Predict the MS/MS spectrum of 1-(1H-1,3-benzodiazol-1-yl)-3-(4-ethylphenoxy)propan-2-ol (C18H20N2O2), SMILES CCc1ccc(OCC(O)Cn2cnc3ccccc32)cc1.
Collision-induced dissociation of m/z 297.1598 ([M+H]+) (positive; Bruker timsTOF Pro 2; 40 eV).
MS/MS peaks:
[132.069,100%]; [119.061,55%]; [131.061,49%]
[159.092,32%]; [105.070,16%]; [175.087,7%]
[79.054,5%]; [135.081,5%]; [77.038,4%]
[91.054,4%]; [107.049,4%]; [297.160,3%]
[103.054,3%]; [107.086,3%]; [93.070,3%]
[92.050,2%]
Ion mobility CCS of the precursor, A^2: 173.8
